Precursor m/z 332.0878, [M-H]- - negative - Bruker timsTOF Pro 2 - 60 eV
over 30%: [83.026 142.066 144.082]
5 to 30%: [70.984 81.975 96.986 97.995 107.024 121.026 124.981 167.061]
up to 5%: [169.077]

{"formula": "C16H16FN3O2S", "smiles": "CC(=O)Nc1nc(C(=O)N2CCC(F)(c3ccccc3)C2)cs1"}
